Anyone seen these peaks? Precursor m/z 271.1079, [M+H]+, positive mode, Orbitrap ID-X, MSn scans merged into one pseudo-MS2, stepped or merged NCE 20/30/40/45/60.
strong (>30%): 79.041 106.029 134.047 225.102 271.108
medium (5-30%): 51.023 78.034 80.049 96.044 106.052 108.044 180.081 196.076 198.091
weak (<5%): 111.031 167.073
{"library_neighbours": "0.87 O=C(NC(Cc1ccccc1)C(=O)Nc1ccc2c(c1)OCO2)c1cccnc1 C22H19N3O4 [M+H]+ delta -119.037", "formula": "C15H14N2O3", "fragments": "225.102 C14H13N2O+; 134.047 C7H6N2O+; 106.029 C6H4NO+; 79.041 C5H5N+; 78.034 C5H4N+", "rdbe": "10", "name": "3-phenyl-2-[(pyridin-3-yl)formamido]propanoic acid", "smiles": "O=C(NC(Cc1ccccc1)C(=O)O)c1cccnc1"}
